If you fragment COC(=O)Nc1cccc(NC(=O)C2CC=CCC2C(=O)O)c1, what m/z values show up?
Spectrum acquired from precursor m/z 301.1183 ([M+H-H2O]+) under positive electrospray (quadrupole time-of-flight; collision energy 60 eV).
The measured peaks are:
79.054;12 | 81.070;16 | 93.058;12 | 104.050;12 | 106.031;31 | 107.061;16 | 116.049;9 | 134.060;13 | 135.032;100
Ion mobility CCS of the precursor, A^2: 167.0
